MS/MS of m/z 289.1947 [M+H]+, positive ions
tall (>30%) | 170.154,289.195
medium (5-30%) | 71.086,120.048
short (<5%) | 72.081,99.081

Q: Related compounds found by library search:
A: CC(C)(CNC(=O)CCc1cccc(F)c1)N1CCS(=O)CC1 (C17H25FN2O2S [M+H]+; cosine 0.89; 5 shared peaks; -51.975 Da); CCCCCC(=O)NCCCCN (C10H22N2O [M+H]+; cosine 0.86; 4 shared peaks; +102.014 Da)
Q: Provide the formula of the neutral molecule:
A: C14H28N2O2S
Q: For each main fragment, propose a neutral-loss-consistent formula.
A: 170.154 C10H20NO+, 120.048 C4H10NOS+, 71.086 C5H11+
Q: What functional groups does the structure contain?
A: amide; tertiary amine
Q: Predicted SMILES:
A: CCC(C)(C)C(=O)NCC(C)(C)N1CCS(=O)CC1
Q: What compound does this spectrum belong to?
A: 2,2-dimethyl-N-[2-methyl-2-(1-oxo-1lambda4-thiomorpholin-4-yl)propyl]butanamide
Q: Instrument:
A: Bruker timsTOF Pro 2
Q: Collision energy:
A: stepped 20/40/60 eV
Q: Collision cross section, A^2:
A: 169.2
